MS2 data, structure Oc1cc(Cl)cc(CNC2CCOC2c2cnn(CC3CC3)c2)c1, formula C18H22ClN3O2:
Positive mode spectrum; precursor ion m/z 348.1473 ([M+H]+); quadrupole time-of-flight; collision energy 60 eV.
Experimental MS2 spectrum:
m/z 77.0396=37 [C6H5+] 81.0455=3 [C4H5N2+] 95.0612=3 [C5H7N2+] 107.0610=2 [C6H7N2+] 113.0161=10 [C6H6Cl+] 122.0719=4 [C6H8N3+] 134.0722=3 141.0110=100 [C7H6ClO+]
Collision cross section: 192.5
